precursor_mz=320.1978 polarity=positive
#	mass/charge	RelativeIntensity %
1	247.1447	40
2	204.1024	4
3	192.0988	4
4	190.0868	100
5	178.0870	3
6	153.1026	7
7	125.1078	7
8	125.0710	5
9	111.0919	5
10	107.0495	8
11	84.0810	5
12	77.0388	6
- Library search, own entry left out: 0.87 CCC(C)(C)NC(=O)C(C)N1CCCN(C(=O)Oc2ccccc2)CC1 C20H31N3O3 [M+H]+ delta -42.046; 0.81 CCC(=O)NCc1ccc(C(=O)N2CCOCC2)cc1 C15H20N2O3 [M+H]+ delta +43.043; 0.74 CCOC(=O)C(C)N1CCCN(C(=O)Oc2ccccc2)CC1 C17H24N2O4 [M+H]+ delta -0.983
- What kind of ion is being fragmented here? [M+H]+
- Formula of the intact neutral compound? C17H25N3O3
- Which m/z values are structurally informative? 77.0388 = phenyl
- Does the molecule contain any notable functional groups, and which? amide; tertiary amine; carbamate; benzene ring
- Report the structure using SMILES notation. CC(C(=O)N(C)C)N1CCCN(C(=O)Oc2ccccc2)CC1
- Instrument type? Bruker timsTOF Pro 2
- Which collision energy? 40 eV
- CCS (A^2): 177.7
